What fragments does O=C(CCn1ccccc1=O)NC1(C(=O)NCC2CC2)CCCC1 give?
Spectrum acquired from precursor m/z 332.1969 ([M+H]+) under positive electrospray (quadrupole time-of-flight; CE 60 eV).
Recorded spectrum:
138.0919 7
96.0455 30
84.0816 100
78.0350 6
Collision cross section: 179.8
